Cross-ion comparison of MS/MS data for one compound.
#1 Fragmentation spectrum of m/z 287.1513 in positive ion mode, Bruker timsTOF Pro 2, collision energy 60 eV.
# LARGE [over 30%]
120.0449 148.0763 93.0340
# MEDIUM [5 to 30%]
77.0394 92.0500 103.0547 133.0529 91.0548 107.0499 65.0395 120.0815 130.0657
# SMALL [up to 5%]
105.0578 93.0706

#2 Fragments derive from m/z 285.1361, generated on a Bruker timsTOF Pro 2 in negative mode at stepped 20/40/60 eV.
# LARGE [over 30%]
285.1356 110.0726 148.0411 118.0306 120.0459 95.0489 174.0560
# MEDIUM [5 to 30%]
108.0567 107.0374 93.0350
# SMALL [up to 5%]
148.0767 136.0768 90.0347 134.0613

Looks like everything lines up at 286.1440 from 287.1513 as [M+H]+, 286.1434 from 285.1361 as [M-H]- neutral.
Question: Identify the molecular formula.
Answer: C15H18N4O2
Question: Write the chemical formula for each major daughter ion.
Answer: from the [M+H]+ precursor, 148.0763 C9H10NO+, 120.0449 C7H6NO+, 93.0340 C6H5O+, 92.0500 C6H6N+, 77.0394 C6H5+
Question: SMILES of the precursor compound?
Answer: Cc1cc(NC(=O)CN2CCOc3ccccc32)n(C)n1
Question: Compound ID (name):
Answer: 2-(3,4-dihydro-2H-1,4-benzoxazin-4-yl)-N-(1,3-dimethyl-1H-pyrazol-5-yl)acetamide
